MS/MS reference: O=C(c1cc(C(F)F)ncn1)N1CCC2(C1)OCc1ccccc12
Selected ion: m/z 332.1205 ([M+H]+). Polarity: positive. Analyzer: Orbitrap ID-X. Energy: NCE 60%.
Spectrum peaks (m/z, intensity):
-----
	157.0886 [100] <C11H11N+>
	91.0540 [85] <C7H7+>
	156.0807 [77] <C11H10N+>
	131.0854 [71] <C10H11+>
	129.0257 [43] <C5H3F2N2+>
	129.0697 [36] <C10H9+>
	141.0698 [18] <C11H9+>
	147.0365 [15]
	116.0619 [14]
	115.0541 [12] <C9H7+>
	103.0539 [11] <C8H7+>
	128.0619 [10]
	117.0697 [9] <C9H9+>
	175.0315 [8]
	105.0697 [5] <C8H9+>
	55.0177 [4] <C3H3O+>
	186.0475 [3] <C7H6F2N3O+>
	131.0490 [3] <C9H7O+>
	52.0180 [3] <C3H2N+>
	130.0775 [3]
-----
